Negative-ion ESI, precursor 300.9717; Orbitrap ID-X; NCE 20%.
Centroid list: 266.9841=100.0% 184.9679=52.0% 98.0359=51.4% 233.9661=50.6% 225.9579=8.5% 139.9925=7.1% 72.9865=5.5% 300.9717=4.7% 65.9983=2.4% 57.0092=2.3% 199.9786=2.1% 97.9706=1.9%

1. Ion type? [M-H]-
2. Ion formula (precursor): C10H7Cl2N4OS-
3. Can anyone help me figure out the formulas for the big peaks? 233.9661 C7H6Cl2N3S-; 139.9925 C4H2N3OS-; 98.0359 C3H4N3O-; 72.9865 CHN2S-
4. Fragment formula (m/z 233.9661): C7H6Cl2N3S-
5. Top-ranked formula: C10H8Cl2N4OS
6. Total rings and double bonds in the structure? 8
7. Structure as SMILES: N#CCC(=O)NNC(=S)Nc1ccc(Cl)c(Cl)c1
8. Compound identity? iKIX1
